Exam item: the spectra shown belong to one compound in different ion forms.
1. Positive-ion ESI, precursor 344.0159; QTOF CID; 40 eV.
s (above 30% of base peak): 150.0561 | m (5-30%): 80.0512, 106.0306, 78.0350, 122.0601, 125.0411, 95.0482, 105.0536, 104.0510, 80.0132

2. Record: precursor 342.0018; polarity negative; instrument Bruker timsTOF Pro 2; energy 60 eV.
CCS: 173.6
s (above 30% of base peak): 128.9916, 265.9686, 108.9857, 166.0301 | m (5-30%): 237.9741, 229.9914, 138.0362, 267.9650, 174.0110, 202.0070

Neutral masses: 343.0086 from 344.0159 as [M+H]+; 343.0091 from 342.0018 as [M-H]-.
Question: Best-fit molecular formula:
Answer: C14H11ClFNO4S
Question: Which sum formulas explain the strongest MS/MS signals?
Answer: from the [M+H]+ precursor, 122.0601 C7H8NO+, 95.0482 C6H7O+
Question: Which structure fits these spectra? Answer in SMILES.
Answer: c1cc(Cl)cc(F)c1S(=O)(=O)Nc1ccc2c(c1)OCCO2
